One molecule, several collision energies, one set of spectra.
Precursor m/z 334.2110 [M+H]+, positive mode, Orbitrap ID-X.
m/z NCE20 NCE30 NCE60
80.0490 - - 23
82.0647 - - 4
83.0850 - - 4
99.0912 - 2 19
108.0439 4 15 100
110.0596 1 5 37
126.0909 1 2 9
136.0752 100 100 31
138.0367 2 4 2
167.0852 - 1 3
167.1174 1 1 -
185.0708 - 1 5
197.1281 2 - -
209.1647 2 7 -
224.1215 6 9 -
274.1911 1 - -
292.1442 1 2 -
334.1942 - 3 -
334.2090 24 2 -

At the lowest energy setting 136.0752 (C8H10NO+) is the base peak; at the highest, 108.0439 (C6H6NO+) is.
{"fragments": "136.0752 C8H10NO+; 110.0596 C6H8NO+; 108.0439 C6H6NO+; 80.0490 C5H6N+", "formula": "C18H27N3O3", "smiles": "CCOc1ncccc1CN(C)C(=O)CC1CCN(C(C)=O)CC1", "name": "2-(1-ACETYLPIPERIDIN-4-YL)-N-[(2-ETHOXYPYRIDIN-3-YL)METHYL]-N-METHYLACETAMIDE"}
